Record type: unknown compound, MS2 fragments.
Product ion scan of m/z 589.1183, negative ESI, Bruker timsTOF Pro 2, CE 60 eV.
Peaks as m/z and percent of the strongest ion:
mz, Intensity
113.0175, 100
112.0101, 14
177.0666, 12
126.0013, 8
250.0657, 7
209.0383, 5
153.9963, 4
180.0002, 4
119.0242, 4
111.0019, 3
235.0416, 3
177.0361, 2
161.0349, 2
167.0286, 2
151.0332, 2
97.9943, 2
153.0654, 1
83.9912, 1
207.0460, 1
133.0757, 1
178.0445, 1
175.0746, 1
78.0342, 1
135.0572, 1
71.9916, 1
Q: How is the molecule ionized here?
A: [2M-H]-
Q: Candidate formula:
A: C12H13N3O4S
Q: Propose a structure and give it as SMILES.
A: CCc1noc(C)c1C(=O)NCc1nc(C(=O)O)cs1
